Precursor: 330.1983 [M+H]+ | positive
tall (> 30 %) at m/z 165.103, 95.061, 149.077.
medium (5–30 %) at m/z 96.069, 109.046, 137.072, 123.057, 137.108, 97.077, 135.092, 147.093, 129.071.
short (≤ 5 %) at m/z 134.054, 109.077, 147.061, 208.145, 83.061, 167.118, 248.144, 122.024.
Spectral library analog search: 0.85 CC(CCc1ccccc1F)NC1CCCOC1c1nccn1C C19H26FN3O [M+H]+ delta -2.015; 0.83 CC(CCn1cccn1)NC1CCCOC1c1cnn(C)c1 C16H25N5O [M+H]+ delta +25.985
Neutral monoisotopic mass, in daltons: 329.1903
Give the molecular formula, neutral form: C19H24FN3O
Substructures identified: secondary amine; benzene ring; imidazole; aryl fluoride
Which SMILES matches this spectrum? C1(NC2CCCOC2c2nccn2C)CC(c2ccc(F)cc2)C1
Which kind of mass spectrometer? Bruker timsTOF Pro 2
Energy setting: 40 eV
Collision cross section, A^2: 179.6
